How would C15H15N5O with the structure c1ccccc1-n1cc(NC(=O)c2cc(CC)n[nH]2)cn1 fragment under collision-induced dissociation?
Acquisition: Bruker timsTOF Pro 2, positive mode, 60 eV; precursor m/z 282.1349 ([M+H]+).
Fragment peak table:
(67.0295, 7);
(77.0388, 5);
(80.0373, 5);
(89.0390, 2);
(104.0503, 2);
(106.0663, 5);
(108.0327, 11);
(116.0504, 5);
(123.0562, 100)
